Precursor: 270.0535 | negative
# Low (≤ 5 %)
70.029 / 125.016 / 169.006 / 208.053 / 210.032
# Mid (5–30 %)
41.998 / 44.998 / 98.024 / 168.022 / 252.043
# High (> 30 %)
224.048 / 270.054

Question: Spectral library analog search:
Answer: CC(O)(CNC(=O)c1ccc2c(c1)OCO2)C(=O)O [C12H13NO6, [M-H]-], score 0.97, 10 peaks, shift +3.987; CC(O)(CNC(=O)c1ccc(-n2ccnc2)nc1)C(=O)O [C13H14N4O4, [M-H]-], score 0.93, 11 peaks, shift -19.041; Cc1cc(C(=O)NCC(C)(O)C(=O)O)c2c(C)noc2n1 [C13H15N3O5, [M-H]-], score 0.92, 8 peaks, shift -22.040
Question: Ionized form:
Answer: [M-H]-
Question: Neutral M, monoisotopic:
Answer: 271.0611
Question: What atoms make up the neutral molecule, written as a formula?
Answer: C12H14ClNO4
Question: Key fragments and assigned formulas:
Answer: 252.043 C12H11ClNO3-; 224.048 C11H11ClNO2-; 208.053 C11H11ClNO-; 168.022 C8H7ClNO-; 98.024 C4H4NO2-; 70.029 C3H4NO-; 44.998 CHO2-; 41.998 CNO-
Question: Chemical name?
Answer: 3-[(3-chloro-4-methylphenyl)formamido]-2-hydroxy-2-methylpropanoic acid
Question: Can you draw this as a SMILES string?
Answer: Cc1ccc(C(=O)NCC(C)(O)C(=O)O)cc1Cl
Question: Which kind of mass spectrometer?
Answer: Orbitrap ID-X
Question: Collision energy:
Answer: 30% (normalized)
